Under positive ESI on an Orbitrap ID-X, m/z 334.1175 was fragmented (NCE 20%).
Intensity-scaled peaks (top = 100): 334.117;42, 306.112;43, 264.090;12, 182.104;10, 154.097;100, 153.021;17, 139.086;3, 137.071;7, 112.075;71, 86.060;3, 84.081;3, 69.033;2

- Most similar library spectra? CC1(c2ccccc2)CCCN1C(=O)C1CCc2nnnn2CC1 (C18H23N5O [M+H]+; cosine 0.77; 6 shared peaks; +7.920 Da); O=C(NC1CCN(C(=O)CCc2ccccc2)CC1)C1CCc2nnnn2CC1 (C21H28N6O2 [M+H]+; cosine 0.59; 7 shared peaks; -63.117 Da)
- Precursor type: [M+H]+
- Deduce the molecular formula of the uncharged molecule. C14H16ClN7O
- Give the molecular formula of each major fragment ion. 264.090 C13H15ClN3O+, 182.104 C7H12N5O+, 153.021 C7H6ClN2+, 112.075 C6H10NO+, 86.060 C4H8NO+
- Which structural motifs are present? amide; benzene ring; imidazole; aryl chloride
- SMILES: O=C(CCCn1cnnn1)NCCn1cnc2cc(Cl)ccc21
